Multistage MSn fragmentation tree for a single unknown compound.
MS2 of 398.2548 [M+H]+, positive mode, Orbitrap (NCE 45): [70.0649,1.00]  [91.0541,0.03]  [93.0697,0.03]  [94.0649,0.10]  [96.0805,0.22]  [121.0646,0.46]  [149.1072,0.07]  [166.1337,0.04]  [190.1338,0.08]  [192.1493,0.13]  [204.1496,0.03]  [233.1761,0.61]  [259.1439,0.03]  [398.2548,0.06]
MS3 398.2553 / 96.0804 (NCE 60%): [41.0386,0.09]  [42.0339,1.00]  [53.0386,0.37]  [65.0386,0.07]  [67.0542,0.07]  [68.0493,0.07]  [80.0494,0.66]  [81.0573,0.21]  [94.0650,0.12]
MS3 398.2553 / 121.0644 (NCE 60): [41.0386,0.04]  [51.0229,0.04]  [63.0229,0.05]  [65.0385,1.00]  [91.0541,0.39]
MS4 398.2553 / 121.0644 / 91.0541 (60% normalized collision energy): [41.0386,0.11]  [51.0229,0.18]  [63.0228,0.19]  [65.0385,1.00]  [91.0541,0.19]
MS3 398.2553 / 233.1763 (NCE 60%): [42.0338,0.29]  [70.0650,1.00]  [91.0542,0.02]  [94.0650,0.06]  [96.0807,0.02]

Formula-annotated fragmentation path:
C22H32N5O2+, minus C16H22N4O2 gives C6H10N+
C22H32N5O2+, minus C14H23N5O gives C8H9O+, minus CH2O gives C7H7+
C22H32N5O2+, minus C9H11NO2 gives C13H21N4+
Give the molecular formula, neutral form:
C22H31N5O2
Output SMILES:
COc1ccccc1CNC(=O)CN1CCC(c2nc(C)n3c2CNCC3)CC1
